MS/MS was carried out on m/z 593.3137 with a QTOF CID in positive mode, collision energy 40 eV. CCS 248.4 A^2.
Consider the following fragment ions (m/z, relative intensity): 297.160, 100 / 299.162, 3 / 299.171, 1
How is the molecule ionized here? [2M+H]+. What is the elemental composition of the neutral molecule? C18H20N2O2. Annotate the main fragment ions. 297.160 C18H21N2O2+.
